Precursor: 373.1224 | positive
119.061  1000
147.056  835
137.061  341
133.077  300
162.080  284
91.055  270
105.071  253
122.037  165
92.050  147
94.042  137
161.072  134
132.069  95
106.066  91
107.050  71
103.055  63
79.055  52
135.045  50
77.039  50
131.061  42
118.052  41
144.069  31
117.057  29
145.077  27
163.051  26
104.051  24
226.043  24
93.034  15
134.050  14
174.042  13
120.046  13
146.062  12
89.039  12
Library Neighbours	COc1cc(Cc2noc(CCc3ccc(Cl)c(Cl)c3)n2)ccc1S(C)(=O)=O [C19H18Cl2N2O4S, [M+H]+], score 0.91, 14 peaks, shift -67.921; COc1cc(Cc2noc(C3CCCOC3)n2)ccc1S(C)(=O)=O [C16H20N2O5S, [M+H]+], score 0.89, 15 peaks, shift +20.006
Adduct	[M+H]+
Candidate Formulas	C11H20Cl2F2N8 (-1.3 ppm), C19H20N2O4S (+2.0 ppm), C10H19F3N8S2 (+6.7 ppm), C24H20O2S (-8.8 ppm); 128 CHNOPSFCl formulas within 10 ppm
Formula	C19H20N2O4S
Fragments	162.080 C9H10N2O+; 161.072 C9H9N2O+; 107.050 C7H7O+; 105.071 C8H9+; 103.055 C8H7+; 91.055 C7H7+; 79.055 C6H7+; 77.039 C6H5+
Rdbe	11
Smiles	COc1cc(Cc2noc(CCc3ccccc3)n2)ccc1S(C)(=O)=O
Instrument	Bruker timsTOF Pro 2
Collision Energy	60 eV
Ccs	179.8
